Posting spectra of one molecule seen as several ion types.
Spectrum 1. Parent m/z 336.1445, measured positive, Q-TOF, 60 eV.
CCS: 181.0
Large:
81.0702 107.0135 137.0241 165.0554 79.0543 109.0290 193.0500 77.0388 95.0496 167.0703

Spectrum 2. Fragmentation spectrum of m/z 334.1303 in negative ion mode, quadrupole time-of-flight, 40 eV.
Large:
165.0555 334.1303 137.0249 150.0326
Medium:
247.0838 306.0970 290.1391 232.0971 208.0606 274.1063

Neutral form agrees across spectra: 335.1372 from 336.1445 as [M+H]+, 335.1376 from 334.1303 as [M-H]-.
Provide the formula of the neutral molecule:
C17H21NO6
What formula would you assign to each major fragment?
from the [M+H]+ precursor, 165.0554 C9H9O3+; 137.0241 C7H5O3+; 107.0135 C6H3O2+; 81.0702 C6H9+; 79.0543 C6H7+
Structure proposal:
COc1cc(C(=O)NC2CCC(C(=O)O)CC2)cc2c1OCCO2
